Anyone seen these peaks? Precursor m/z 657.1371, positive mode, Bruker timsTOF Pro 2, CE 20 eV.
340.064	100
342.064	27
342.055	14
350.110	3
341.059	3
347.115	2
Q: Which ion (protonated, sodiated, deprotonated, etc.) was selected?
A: [2M+Na]+
Q: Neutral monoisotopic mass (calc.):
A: 317.0731
Q: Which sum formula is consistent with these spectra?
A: C16H13ClFN3O
Q: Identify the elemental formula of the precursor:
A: C32H26Cl2F2N6NaO2+
